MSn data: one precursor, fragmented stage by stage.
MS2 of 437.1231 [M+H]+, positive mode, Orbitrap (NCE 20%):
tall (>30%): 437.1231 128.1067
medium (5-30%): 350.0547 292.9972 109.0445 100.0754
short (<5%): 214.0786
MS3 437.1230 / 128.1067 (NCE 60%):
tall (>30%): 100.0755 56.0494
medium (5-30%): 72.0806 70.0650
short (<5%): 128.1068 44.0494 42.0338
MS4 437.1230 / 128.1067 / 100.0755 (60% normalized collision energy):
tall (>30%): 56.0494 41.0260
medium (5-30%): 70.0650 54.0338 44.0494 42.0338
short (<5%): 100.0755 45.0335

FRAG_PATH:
C21H27BrFN2O2+, minus C14H13BrFNO gives C7H14NO+, minus C2H4 gives C5H10NO+
FORMULA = C21H26BrFN2O2
SMILES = Fc1ccccc1COc1ccc(Br)cc1CNCCCN1CCOCC1
